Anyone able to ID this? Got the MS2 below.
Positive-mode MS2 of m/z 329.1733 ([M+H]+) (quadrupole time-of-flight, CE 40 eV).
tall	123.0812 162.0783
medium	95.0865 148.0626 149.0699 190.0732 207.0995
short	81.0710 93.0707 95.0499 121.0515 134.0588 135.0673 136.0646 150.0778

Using [M+H]+, the arithmetic 329.1733 - 1.0073 gives 328.1660 Da for M.
Within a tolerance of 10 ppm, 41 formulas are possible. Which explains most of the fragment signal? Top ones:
C13H21FN6O3 +0.3 ppm, 100%
C14H25N4O3P -1.2 ppm, 100%
C15H25ClN4O2 -1.8 ppm, 100%
C16H20N6O2 +3.8 ppm, 100%
C16H28N2OS2 +5.2 ppm, 100%
Rather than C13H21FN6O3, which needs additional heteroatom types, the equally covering C16H20N6O2 is selected (+3.8 ppm, RDBE 10).
Explained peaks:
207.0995 C8H11N6O+, loss of C8H10O
190.0732 C8H8N5O+, loss of C8H13NO
162.0783 C7H8N5+, loss of C9H13NO2
148.0626 C6H6N5+, loss of C10H15NO2
123.0812 C8H11O+, loss of C8H10N6O
95.0865 C7H11+, loss of C9H10N6O2
The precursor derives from N-[1-(2,5-dimethylfuran-3-yl)ethyl]-2-[methyl(7H-purin-6-yl)amino]acetamide (C16H20N6O2), SMILES Cc1cc(C(C)NC(=O)CN(C)c2ncnc3nc[nH]c23)c(C)o1.
